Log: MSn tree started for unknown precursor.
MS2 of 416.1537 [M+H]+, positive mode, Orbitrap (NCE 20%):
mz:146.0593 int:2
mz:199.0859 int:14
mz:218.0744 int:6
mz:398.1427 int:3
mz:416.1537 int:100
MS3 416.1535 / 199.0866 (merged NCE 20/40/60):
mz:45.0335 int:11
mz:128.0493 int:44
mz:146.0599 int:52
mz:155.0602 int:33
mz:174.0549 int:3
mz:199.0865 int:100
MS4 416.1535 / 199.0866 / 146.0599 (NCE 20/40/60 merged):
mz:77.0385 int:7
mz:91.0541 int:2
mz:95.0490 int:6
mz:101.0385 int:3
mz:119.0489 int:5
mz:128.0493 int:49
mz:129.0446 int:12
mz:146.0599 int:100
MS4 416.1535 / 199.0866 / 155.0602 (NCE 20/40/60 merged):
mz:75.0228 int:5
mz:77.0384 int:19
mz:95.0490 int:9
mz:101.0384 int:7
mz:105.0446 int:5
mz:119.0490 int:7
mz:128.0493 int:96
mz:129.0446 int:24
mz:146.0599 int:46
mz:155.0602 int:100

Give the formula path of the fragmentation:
C23H22N5OS+, minus C11H11N3S gives C12H11N2O+, minus C3H3N gives C9H8NO+
C23H22N5OS+, minus C11H11N3S gives C12H11N2O+, minus C2H4O gives C10H7N2+
Which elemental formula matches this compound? C23H21N5OS. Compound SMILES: Cc1csc(-c2ccc(N3CCN(C(=O)c4ccc5ccccc5n4)CC3)nc2)n1. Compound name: 2-{4-[5-(4-METHYL-1,3-THIAZOL-2-YL)PYRIDIN-2-YL]PIPERAZINE-1-CARBONYL}QUINOLINE.
